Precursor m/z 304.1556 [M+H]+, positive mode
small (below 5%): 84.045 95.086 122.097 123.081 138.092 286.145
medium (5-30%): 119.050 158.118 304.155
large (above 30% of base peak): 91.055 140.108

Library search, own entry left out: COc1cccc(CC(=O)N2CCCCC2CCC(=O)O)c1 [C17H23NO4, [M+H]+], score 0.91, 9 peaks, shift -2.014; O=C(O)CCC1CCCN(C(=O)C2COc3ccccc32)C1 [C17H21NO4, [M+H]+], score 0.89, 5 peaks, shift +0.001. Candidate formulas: C10H21N7O2S (+1.9 ppm), C9H23ClFN5O3 (+3.2 ppm), C17H21NO4 (+4.2 ppm), C15H23F2NOS (+4.9 ppm); 24 CHNOPSFCl formulas within 10 ppm. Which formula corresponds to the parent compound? C17H21NO4. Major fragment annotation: 158.118 C8H16NO2+; 140.108 C8H14NO+; 119.050 C8H7O+; 91.055 C7H7+. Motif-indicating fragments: 91.055 = benzyl/tropylium. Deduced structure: O=C(O)CCC1CCCCN1C(=O)C1COc2ccccc21. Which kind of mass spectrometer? Bruker timsTOF Pro 2. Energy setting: 20/40/60 eV combined.
